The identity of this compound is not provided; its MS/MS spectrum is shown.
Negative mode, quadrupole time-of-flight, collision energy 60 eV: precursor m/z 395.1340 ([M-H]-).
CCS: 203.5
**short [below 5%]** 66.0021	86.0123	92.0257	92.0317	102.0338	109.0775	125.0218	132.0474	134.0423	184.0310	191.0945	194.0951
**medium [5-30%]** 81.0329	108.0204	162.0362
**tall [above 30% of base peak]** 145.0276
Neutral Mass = 396.1409
Precursor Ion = C18H18F3N4O3-
Fragments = 162.0362 C9H5FNO-; 145.0276 C7H4F3-; 108.0204 C4H2N3O-; 92.0257 C4H2N3-
Formula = C18H19F3N4O3
Rdbe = 10
Groups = amide, benzene ring, pyrazole, trifluoromethyl
Smiles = c1ccc(C(F)(F)F)c(C(=O)NCC(=O)Nc2cnn(CC3CCCO3)c2)c1
